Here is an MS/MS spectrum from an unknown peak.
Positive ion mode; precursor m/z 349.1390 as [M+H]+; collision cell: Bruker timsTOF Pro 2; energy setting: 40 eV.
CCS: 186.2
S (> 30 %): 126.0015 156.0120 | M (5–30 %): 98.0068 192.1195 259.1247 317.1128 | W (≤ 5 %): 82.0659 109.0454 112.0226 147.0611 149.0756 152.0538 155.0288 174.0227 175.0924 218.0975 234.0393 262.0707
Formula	C18H21FN2O2S
Groups	amide, methoxy, benzene ring, piperidine, thiazole, aryl fluoride
Smiles	COCc1nc(C(=O)N2CCC(Cc3ccc(F)cc3)CC2)cs1
Name	4-[(4-fluorophenyl)methyl]-1-[2-(methoxymethyl)-1,3-thiazole-4-carbonyl]piperidine
